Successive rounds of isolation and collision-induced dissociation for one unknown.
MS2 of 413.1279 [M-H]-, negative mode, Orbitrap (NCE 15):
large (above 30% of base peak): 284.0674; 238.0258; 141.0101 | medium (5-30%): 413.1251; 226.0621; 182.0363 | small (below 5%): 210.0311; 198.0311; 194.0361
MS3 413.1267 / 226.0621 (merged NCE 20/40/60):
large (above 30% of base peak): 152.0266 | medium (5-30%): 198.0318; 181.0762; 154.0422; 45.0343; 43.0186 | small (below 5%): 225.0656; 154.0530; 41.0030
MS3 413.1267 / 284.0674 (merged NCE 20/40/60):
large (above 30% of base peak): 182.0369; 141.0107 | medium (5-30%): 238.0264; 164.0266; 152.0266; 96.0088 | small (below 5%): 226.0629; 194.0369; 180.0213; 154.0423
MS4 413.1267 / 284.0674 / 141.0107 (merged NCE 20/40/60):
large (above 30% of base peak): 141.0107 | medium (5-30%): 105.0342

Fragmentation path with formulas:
C22H22ClN2O4-, minus C9H7N gives C13H15ClNO4-, minus C6H9NO3 gives C7H6ClO-
{"formula": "C22H23ClN2O4", "smiles": "CCOC(=O)C(Cc1c[nH]c2ccccc12)NC(=O)COc1ccc(Cl)c(C)c1"}
